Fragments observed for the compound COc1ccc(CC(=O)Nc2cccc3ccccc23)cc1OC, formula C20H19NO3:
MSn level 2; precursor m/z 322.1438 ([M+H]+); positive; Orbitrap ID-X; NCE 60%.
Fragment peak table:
0-5%: m/z 91.0539 [C7H7+] 117.0696
5-30%: m/z 107.0489 [C7H7O+] 108.0567 [C7H8O+] 143.0729 [C10H9N+]
30-100%: m/z 144.0807 [C10H10N+] 151.0753 [C9H11O2+]
